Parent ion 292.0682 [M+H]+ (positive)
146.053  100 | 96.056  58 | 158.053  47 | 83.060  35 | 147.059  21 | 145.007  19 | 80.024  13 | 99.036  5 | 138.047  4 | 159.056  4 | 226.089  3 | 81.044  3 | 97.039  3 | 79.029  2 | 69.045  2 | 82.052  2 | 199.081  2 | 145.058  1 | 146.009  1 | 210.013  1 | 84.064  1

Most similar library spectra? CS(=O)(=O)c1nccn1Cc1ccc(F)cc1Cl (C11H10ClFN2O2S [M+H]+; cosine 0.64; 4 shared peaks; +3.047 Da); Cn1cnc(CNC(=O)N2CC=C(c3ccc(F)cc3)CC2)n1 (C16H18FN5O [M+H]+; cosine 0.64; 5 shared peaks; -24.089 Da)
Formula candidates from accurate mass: C9H11F2N5O2S (+2.7 ppm), C7H16F2N3O3PS (-3.0 ppm), C10H12F2N3O3P (+8.6 ppm), C13H13ClF3NO (-9.8 ppm); 47 CHNOPSFCl formulas within 10 ppm
What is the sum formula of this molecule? C9H11F2N5O2S
Groups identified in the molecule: sulfonamide, pyrazole
Give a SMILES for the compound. Cn1cc(S(=O)(=O)Nc2ccn(CC(F)F)n2)cn1
Instrument: Bruker timsTOF Pro 2
Which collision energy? 40 eV
Collision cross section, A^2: 158.9
